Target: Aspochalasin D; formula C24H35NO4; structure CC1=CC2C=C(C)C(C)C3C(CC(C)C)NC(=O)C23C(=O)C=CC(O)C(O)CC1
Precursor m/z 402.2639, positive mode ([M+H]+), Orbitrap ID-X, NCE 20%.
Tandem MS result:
{"mz": [138.0912,166.0860,179.1430,206.1178,227.1433,245.1537,253.1577,270.1859,288.1599,300.1966,324.2326,338.2480,348.2329,366.2430,384.2541,402.2647],
 "intensity": [89,62,90,137,42,51,29,57,35,86,30,51,86,284,999,439],
 "ann": ["","","C12H19O+","C12H16NO2+","C16H19O+","C16H21O2+","C18H21O+","C18H24NO+","C17H22NO3+","C19H26NO2+","C22H30NO+","C23H32NO+","C24H30NO+","C24H32NO2+","C24H34NO3+","C24H36NO4+"]}
